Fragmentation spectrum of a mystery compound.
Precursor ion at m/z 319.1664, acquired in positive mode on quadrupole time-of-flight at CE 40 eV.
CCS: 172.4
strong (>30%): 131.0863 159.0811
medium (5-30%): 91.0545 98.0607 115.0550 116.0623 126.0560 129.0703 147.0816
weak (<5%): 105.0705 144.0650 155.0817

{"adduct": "[M+H]+", "formula": "C17H22N2O4", "smiles": "Cc1cccc(CC(CNC(=O)C2CC(=O)N(C)C2)C(=O)O)c1"}
